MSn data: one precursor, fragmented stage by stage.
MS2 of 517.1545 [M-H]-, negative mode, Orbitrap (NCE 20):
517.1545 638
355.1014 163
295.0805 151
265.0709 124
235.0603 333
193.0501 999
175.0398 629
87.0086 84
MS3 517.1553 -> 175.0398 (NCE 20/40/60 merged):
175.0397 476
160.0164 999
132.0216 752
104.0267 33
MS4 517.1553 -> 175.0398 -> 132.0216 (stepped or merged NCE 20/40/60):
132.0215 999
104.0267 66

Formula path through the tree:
C22H29O14- -(C12H22O11)-> C10H7O3- -(C2H3O)-> C8H4O2-
Formula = C22H30O14
Np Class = Shikimates and Phenylpropanoids > Phenylpropanoids (C6-C3) > Cinnamic acids and derivatives
Smiles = COc1cc(C=CC(=O)OCC2OC(OC3(CO)OC(CO)C(O)C3O)C(O)C(O)C2O)ccc1O
Name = Arillatose B
